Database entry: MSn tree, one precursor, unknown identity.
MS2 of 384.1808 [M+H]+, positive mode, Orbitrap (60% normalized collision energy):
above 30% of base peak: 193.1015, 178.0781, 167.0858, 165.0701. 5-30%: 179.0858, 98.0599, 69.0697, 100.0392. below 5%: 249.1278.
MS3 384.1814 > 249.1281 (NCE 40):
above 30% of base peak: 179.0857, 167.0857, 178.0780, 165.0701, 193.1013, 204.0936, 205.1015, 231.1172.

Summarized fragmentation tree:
C22H26NO5+ -(C4H9NO4)-> C18H17O+
What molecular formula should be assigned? C22H25NO5. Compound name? Sacubitrilat. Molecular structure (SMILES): CC(CC(Cc1ccc(-c2ccccc2)cc1)NC(=O)CCC(=O)O)C(=O)O.
